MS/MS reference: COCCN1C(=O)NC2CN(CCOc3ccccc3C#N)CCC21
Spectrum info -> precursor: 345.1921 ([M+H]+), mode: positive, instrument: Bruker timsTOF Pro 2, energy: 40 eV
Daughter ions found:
> 96.0452	4 [C5H6NO+]
> 96.0816	5 [C6H10N+]
> 99.0563	5 [C4H7N2O+]
> 108.0816	33 [C7H10N+]
> 125.0717	5 [C6H9N2O+]
> 139.0878	13 [C7H11N2O+]
> 146.0607	20 [C9H8NO+]
> 166.0981	8 [C8H12N3O+]
> 167.1055	8
> 175.0872	13 [C10H11N2O+]
> 194.1307	5 [C10H16N3O+]
> 201.1031	32 [C12H13N2O+]
> 214.0999	4 [C12H12N3O+]
> 215.1184	11 [C13H15N2O+]
> 225.1028	10 [C14H13N2O+]
> 227.1190	100 [C14H15N2O+]
> 242.0923	6 [C13H12N3O2+]
> 242.1294	5 [C14H16N3O+]
> 270.1247	16 [C15H16N3O2+]
> 313.1665	87 [C17H21N4O2+]
